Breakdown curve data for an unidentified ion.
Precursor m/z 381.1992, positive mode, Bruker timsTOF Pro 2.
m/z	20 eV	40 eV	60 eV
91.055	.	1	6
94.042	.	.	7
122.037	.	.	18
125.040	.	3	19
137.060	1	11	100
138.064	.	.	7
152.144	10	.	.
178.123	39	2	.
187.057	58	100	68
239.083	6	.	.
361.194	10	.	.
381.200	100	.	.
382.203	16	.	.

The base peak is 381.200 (C20H27F2N2O3+) when the collision energy is low and 137.060 (C8H9O2+) when it is high.
Ion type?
[M+H]+
Assign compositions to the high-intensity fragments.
361.194 C20H26FN2O3+, 187.057 C9H9F2O2+, 178.123 C11H16NO+, 137.060 C8H9O2+, 125.040 C7H6FO+, 122.037 C7H6O2+
Assigned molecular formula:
C20H26F2N2O3
Best-matching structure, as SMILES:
COc1ccc(CNC(=O)N2CC3(CC=CC3)C2C(C)C)cc1OC(F)F
